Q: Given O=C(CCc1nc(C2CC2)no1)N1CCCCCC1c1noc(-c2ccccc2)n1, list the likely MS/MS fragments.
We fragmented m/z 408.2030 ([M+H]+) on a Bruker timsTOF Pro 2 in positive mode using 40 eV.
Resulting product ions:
strong (>30%): 98.0976 [C6H12N+]
medium (5-30%): 83.0615 [C4H7N2+] 84.0456 [C4H6NO+] 105.0344 [C7H5O+] 109.0405 [C5H5N2O+] 109.0771 [C6H9N2+] 120.0454 [C7H6NO+] 137.0717 [C7H9N2O+] 165.0668 [C8H9N2O2+]
weak (<5%): 77.0400 [C6H5+] 110.0608 [C6H8NO+] 244.1454 [C14H18N3O+]
CCS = 206.1
